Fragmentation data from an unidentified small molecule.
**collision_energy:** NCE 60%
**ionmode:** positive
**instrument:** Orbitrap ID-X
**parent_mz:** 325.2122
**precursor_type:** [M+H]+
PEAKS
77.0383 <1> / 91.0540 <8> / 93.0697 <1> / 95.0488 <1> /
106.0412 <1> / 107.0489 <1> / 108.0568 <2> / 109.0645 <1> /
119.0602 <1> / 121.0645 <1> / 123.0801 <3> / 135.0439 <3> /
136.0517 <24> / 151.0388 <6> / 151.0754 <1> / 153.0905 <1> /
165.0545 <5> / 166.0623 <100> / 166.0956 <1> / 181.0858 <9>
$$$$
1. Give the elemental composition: C17H28N2O4
2. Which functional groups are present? methoxy; secondary amine; tertiary amine; benzene ring; morpholine
3. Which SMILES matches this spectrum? COc1ccc(CNCCCN2CCOCC2)c(OC)c1OC
